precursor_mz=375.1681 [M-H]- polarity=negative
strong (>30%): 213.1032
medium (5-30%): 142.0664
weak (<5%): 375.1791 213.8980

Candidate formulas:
C19H20N8O (-1.7 ppm), C15H30F2O6S (+6.0 ppm), C17H25N6O2P (-6.1 ppm); 82 CHNOPSFCl formulas within 10 ppm
Assigned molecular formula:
C19H20N8O
Exercise: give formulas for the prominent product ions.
213.1032 C13H13N2O-, 142.0664 C10H8N-
Anyone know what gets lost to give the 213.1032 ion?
C6H6N6
Molecular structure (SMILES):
Cc1nn(-c2ccccc2)c(C)c1C1COCCN1c1nccn2nnnc12
Name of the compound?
3-(3,5-dimethyl-1-phenyl-1H-pyrazol-4-yl)-4-{[1,2,3,4]tetrazolo[1,5-a]pyrazin-8-yl}morpholine
Instrument:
Bruker timsTOF Pro 2
Collision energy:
20 eV
CCS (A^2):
193.6
